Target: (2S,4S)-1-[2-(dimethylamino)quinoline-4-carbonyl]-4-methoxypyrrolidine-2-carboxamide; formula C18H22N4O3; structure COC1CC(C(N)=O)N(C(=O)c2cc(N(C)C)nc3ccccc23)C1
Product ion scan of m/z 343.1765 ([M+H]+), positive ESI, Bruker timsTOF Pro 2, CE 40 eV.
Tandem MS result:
171.092 , 999 / 199.087 , 512 / 144.081 , 277 / 130.066 , 170 / 170.084 , 68 / 156.069 , 63 / 266.129 , 62 / 170.061 , 50
154.065 , 49 / 142.066 , 41 / 298.156 , 36 / 143.072 , 27 / 128.050 , 25
